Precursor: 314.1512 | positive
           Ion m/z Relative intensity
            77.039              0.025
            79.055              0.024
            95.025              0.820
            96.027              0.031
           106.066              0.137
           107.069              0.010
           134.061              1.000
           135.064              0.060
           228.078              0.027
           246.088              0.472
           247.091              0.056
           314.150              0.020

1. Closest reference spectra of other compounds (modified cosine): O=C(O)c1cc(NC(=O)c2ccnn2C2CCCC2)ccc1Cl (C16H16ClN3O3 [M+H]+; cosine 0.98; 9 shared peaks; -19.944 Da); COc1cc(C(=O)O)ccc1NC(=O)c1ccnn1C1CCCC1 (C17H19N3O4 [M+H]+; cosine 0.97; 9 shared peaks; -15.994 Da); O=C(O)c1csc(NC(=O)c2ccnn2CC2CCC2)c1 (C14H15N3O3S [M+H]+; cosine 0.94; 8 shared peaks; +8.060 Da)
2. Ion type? [M+H]+
3. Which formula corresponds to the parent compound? C17H19N3O3
4. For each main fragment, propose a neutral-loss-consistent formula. 246.088 C12H12N3O3+, 134.061 C8H8NO+, 106.066 C7H8N+, 95.025 C4H3N2O+
5. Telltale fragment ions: 77.039 = phenyl
6. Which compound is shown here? 4-(1-cyclopentyl-1H-pyrazole-5-amido)-2-methylbenzoic acid
7. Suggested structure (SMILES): Cc1cc(NC(=O)c2ccnn2C2CCCC2)ccc1C(=O)O
8. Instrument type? Bruker timsTOF Pro 2
9. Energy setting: 20/40/60 eV combined
